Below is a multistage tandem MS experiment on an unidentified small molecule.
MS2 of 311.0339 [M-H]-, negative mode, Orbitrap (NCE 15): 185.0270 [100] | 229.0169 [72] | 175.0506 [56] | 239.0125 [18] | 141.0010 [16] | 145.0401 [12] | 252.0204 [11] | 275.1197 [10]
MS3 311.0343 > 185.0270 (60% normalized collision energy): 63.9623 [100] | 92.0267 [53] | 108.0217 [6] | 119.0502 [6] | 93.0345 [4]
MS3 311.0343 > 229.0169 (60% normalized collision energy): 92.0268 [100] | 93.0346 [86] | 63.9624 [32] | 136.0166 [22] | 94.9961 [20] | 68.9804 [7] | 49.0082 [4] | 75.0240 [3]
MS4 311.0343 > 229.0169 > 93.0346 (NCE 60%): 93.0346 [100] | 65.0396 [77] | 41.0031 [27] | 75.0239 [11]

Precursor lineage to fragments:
C12H11N2O6S- -(C4H2N2O3)-> C8H9O3S-
C12H11N2O6S- -(C3H2N2O)-> C9H9O5S- -(C3H4O4S)-> C6H5O-
1. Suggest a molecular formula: C12H12N2O6S
2. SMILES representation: CCOc1ccc(S(=O)(=O)Nc2cnoc2)cc1C(=O)O
3. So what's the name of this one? 2-ethoxy-5-[(1,2-oxazol-4-yl)sulfamoyl]benzoic acid
